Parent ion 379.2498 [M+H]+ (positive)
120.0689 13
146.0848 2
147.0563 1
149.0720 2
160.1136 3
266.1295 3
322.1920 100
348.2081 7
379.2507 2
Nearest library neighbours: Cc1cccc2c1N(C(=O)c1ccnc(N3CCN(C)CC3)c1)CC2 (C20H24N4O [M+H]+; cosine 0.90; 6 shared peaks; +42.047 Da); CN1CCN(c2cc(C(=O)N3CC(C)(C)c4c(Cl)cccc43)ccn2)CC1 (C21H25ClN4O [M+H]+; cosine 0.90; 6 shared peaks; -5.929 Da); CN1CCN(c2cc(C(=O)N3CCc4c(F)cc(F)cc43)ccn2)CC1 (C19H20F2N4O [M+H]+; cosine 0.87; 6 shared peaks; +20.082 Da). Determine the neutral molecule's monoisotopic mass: 378.2420. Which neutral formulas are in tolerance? C23H30N4O (+1.5 ppm), C17H35ClN4O3 (+7.3 ppm), C21H40Cl2O (-8.2 ppm); 29 CHNOPSFCl formulas within 10 ppm. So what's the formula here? C23H30N4O. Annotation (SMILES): CN1CCN(c2cc(C(=O)N3CCc4cc(C(C)(C)C)ccc43)ccn2)CC1. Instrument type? Bruker timsTOF Pro 2. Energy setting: 40 eV. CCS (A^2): 207.3.
